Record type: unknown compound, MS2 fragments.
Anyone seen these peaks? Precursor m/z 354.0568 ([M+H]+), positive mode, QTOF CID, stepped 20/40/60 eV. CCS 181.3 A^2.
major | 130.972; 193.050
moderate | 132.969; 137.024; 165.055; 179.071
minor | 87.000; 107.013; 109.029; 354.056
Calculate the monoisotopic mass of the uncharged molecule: 353.0489. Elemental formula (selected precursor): C16H17ClNO4S+. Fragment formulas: 193.050 C10H9O4+, 165.055 C9H9O3+, 130.972 C5H4ClS+. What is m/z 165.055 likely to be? C9H9O3+. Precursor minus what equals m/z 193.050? C6H8ClNS. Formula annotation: C16H16ClNO4S. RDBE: 9. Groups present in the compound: amide; methoxy; benzene ring; thiophene; aryl chloride. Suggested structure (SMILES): COc1cc(C(=O)N(C)Cc2ccc(Cl)s2)cc2c1OCCO2.
